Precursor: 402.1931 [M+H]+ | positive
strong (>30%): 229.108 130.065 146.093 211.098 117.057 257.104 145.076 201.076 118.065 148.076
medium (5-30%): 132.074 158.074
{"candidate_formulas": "C12H28FN7O5S (+0.4 ppm), C23H23N5O2 (+1.6 ppm), C20H27N5O2S (-6.8 ppm), C15H30F3N5S2 (-9.1 ppm); 83 CHNOPSFCl formulas within 10 ppm", "formula": "C23H23N5O2", "smiles": "Cc1c(-c2ccncc2)n[nH]c1NC(=O)C1CC(=O)N(c2ccc3c(c2)CCC3)C1", "instrument": "Bruker timsTOF Pro 2", "collision_energy": "60 eV", "ccs": "211.2"}
